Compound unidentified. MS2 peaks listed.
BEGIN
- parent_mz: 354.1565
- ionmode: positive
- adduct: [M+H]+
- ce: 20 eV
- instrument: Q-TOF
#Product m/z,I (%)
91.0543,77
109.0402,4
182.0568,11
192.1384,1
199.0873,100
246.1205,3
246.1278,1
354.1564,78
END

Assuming [M+H]+, subtracting the adduct gives 354.1565 - 1.0073 = 353.1492 Da for the neutral.
Taking C18H19N5O3 from the 53 candidates at 10 ppm (+1.2 ppm error, RDBE 12).
Fragment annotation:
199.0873 C12H11N2O+, loss of C6H9N3O2
182.0568 C7H8N3O3+, loss of C11H12N2
109.0402 C5H5N2O+, loss of C13H15N3O2
91.0543 C7H7+, loss of C11H13N5O3; benzyl/tropylium
Each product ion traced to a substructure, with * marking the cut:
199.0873 *C(=O)c1cnn(Cc2ccccc2)c1C
182.0568 *C(=O)N1CCC2(C1)NC(=O)NC2=O
109.0402 *C(=O)c1cnn(*)c1C
91.0543 *Cc1ccccc1
The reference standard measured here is 7-(1-benzyl-5-methyl-1H-pyrazole-4-carbonyl)-1,3,7-triazaspiro[4.4]nonane-2,4-dione, C18H19N5O3, Cc1c(C(=O)N2CCC3(C2)NC(=O)NC3=O)cnn1Cc1ccccc1.
